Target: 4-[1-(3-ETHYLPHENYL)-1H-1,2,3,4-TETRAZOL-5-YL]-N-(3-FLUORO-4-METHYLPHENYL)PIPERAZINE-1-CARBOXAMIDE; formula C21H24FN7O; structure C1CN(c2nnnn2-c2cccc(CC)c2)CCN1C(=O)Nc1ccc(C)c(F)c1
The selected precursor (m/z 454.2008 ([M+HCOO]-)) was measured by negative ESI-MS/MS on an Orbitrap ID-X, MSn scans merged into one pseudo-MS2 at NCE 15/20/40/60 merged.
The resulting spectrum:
mass, height, Ion
41.0144, 0.03, CHN2-
42.0095, 0.04, 
130.0537, 0.69, 
145.0769, 1.00, C9H9N2-
214.1346, 0.11, 
257.1511, 0.02, C13H17N6-
365.1775, 0.05, 
408.1945, 0.44, C21H23FN7O-
